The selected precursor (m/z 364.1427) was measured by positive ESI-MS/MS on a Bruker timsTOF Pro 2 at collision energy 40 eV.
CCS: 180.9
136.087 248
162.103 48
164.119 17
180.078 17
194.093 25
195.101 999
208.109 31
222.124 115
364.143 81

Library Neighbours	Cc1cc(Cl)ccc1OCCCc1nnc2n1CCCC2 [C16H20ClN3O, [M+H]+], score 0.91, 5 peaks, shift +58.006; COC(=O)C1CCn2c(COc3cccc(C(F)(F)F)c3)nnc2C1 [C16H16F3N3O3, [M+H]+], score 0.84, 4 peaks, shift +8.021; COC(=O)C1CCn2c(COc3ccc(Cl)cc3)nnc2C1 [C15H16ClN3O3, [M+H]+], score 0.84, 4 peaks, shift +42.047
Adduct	[M+H]+
Formula	C18H22ClN3O3
Fragments	222.124 C11H16N3O2+; 208.109 C10H14N3O2+; 162.103 C9H12N3+; 136.087 C7H10N3+
Rdbe	9
Smiles	COC(=O)C1CCn2c(CCCOc3ccc(Cl)cc3C)nnc2C1
Name	methyl 3-[3-(4-chloro-2-methylphenoxy)propyl]-5H,6H,7H,8H-[1,2,4]triazolo[4,3-a]pyridine-7-carboxylate
